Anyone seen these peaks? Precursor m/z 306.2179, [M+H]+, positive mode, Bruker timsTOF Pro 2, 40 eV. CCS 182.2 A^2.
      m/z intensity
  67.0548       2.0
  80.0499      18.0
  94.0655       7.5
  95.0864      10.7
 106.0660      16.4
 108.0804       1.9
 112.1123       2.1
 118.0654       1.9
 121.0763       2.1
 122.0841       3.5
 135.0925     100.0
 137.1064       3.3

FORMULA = C17H27N3O2
SMILES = COC1(C)CC(NC(=O)N(C)C(C)c2ccncc2)C1(C)C
NAME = 3-(3-methoxy-2,2,3-trimethylcyclobutyl)-1-methyl-1-[1-(pyridin-4-yl)ethyl]urea
